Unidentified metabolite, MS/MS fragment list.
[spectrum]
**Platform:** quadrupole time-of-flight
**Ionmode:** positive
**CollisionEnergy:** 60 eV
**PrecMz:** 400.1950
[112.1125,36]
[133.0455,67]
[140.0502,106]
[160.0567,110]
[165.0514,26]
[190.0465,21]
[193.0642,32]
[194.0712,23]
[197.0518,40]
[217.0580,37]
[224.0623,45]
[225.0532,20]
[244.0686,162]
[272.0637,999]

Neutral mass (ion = [M+H]+): 400.1950 - 1.0073 = 399.1877 Da.
10 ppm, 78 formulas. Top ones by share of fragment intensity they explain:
C21H23F2N5O +1.6 ppm, 100%
C14H31FN5O3PS +2.0 ppm, 83%
C24H22FN5 +4.5 ppm, 94%
C17H30N5O2PS +4.9 ppm, 95%
The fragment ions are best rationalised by C21H23F2N5O (delta +1.6 ppm, RDBE 12).
Top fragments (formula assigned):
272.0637 C14H8F2N3O+, loss of C7H16N2
244.0686 C13H8F2N3+, loss of C8H16N2O
224.0623 C13H7FN3+, loss of C8H17FN2O
112.1125 C7H14N+, loss of C14H10F2N4O
Parts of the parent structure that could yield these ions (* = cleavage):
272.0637 *C(=O)c1cnn2c(C(F)F)cc(-c3ccccc3)nc12
244.0686 *c1cnn2c(C(F)F)cc(-c3ccccc3)nc12
112.1125 *CCC1CCNCC1
The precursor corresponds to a C21H23F2N5O species with structure O=C(NCCC1CCNCC1)c1cnn2c(C(F)F)cc(-c3ccccc3)nc12.
